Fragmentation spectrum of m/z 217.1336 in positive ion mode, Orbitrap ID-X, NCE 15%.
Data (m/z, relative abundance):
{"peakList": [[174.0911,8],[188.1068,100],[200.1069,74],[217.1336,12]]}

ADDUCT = [M+H]+
FRAGMENTS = 200.1069 C13H14NO+; 188.1068 C12H14NO+; 174.0911 C11H12NO+
NEUTRAL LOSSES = H3N (ammonia) to 200.1069
FORMULA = C13H16N2O
RDBE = 7
CLASS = Harmala alkaloids
SMILES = COc1ccc2c3c([nH]c2c1)C(C)NCC3
NAME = Tetrahydroharmine
REPORTED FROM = Banisteriopsis caapi
